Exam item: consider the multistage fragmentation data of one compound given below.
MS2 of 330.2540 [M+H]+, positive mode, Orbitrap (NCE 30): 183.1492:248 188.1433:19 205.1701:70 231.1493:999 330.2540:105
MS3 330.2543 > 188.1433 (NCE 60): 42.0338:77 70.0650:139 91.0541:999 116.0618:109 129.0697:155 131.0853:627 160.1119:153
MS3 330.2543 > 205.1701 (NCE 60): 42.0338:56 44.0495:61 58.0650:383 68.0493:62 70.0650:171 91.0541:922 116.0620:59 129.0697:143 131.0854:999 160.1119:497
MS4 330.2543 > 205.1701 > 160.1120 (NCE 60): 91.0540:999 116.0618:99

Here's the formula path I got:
C20H32N3O+ -(C7H14N2O)-> C13H18N+
C20H32N3O+ -(C7H11NO)-> C13H21N2+ -(C2H7N)-> C11H14N+
Molecular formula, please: C20H31N3O. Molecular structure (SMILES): O=C(NCCCN1CCC(c2ccccc2)C1)NC1CCCCC1.
